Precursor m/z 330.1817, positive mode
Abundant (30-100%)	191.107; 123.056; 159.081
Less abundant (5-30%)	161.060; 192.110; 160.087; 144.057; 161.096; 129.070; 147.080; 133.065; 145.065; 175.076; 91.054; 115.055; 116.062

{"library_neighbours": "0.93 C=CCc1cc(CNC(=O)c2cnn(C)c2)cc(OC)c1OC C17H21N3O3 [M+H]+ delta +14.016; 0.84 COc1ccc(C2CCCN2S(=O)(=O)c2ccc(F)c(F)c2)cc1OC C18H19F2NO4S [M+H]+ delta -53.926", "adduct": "[M+H]+", "candidate_formulas": "C18H23N3O3 (+1.5 ppm), C9H28N7O2PS (-5.6 ppm), C16H20FN7 (-6.1 ppm), C13H21F2N7O (-9.5 ppm); 35 CHNOPSFCl formulas within 10 ppm", "formula": "C18H23N3O3", "fragments": "191.107 C12H15O2+, 159.081 C11H11O+, 123.056 C6H7N2O+", "smiles": "C=CCc1cc(CNC(=O)c2cnn(C)c2C)cc(OC)c1OC", "name": "N-{[3,4-dimethoxy-5-(prop-2-en-1-yl)phenyl]methyl}-1,5-dimethyl-1H-pyrazole-4-carboxamide", "instrument": "Bruker timsTOF Pro 2", "collision_energy": "40 eV", "ccs": "185.7"}
